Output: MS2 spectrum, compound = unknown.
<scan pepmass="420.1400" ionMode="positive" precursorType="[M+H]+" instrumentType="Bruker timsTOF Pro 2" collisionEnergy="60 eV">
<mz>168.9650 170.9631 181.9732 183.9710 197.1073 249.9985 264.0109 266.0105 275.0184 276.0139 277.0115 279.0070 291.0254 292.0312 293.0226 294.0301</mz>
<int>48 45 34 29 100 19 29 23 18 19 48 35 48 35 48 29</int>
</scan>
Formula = C19H26BrN5O
Smiles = CCN(CC)C(=O)C(C)N1CCn2c(Cc3cccc(Br)c3)nnc2C1
